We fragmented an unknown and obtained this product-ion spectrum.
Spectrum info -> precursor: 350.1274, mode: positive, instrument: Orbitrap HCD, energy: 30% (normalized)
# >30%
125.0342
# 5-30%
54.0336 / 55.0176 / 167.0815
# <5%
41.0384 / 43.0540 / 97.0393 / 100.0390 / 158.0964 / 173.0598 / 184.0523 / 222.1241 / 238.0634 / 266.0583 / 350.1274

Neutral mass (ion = [M+H]+): 350.1274 - 1.0073 = 349.1201 Da.
Of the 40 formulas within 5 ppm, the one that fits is C17H20ClN3O3 (+2.3 ppm, RDBE 9).
Fragment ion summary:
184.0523 C9H11ClNO+, loss of C8H10N2O2
167.0815 C8H11N2O2+, loss of C9H10ClNO
125.0342 C5H5N2O2+, loss of C12H16ClNO
100.0390 C4H6NO2+, loss of C13H15ClN2O
55.0176 C3H3O+, loss of C14H18ClN3O2
54.0336 C3H4N+, loss of C14H17ClN2O3
Cleavage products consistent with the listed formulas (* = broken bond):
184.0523 *N1CC(C)Oc2c(Cl)cccc21
167.0815 *C(=O)CCc1nc(C(C)C)no1
125.0342 *C(=O)CCc1nc(*)no1
55.0176 *CCC(*)=O
Structure: CC1CN(C(=O)CCc2nc(C(C)C)no2)c2cccc(Cl)c2O1 (C17H20ClN3O3).
